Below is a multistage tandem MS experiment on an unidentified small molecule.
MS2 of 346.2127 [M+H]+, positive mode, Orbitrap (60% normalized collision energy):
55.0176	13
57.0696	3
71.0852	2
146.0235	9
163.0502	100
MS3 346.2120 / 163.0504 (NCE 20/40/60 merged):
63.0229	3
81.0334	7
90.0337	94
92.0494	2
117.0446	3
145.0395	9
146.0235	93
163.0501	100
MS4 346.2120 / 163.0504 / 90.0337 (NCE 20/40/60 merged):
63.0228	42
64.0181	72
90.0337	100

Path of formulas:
C19H28N3O3+, minus C11H21NO gives C8H7N2O2+
What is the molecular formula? C19H27N3O3. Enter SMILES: CCCCC(CC)CNC(=O)CCn1c(=O)[nH]c2ccccc2c1=O.
